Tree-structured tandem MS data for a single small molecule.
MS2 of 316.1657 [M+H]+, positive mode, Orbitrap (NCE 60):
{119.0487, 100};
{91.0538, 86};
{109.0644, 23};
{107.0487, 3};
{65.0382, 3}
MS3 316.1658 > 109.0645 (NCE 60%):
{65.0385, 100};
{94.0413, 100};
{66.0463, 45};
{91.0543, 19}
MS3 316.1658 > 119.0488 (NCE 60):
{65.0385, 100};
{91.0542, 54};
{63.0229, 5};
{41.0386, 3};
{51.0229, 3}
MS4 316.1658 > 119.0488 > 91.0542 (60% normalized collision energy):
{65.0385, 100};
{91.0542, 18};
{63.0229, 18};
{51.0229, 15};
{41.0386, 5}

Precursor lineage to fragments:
C17H22N3O3+ -(C10H13N3O2)-> C7H9O+
C17H22N3O3+ -(C9H15N3O2)-> C8H7O+ -(CO)-> C7H7+
Suggest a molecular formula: C17H21N3O3. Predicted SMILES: Cc1ccccc1C(=O)N1CCC2(CC1)C(=O)N(C)C(=O)N2C.
